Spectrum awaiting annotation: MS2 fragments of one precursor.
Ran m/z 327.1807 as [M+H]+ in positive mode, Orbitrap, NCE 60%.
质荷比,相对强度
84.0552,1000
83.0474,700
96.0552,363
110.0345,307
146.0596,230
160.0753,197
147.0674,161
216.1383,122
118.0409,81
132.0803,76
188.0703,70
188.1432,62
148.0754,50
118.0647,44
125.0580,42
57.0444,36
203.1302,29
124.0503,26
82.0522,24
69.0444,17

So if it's [M+H]+, the molecule itself is 327.1807 - 1.0073 = 326.1734 Da.
Candidate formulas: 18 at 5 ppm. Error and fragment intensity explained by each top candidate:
C13H23ClN8 0.0 ppm, 76%
C11H19FN10O +2.1 ppm, 92%
C18H22N4O2 -2.6 ppm, 97%
C9H24FN8O2P -3.0 ppm, 83%
C18H22N4O2 was retained as the molecular formula: -2.6 ppm, RDBE 10, best fragment agreement.
Product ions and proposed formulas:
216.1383 C14H18NO+, loss of C4H5N3O
160.0753 C10H10NO+, loss of C8H13N3O
146.0596 C9H8NO+, loss of C9H15N3O
110.0345 C4H4N3O+, loss of C14H19NO
96.0552 C4H6N3+, loss of C14H17NO2
84.0552 C3H6N3+, loss of C15H17NO2
83.0474 C3H5N3+, loss of C15H18NO2
Compound: CC(C)CCn1ccc2c(OCC(=O)Nc3ncc[nH]3)cccc21; Formula: C18H22N4O2
